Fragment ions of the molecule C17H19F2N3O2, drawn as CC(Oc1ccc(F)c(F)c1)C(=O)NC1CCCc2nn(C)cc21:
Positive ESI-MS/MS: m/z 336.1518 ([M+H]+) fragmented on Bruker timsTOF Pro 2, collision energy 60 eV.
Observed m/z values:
136.088	999
135.092	584
150.103	352
94.066	172	C6H8N+
121.077	152	C7H9N2+
123.092	136
149.071	99	C8H9N2O+
133.077	95
119.061	87
95.061	70	C5H7N2+
120.070	69
178.098	66	C9H12N3O+
151.101	63
108.081	61	C7H10N+
93.058	61	C6H7N+
106.066	58
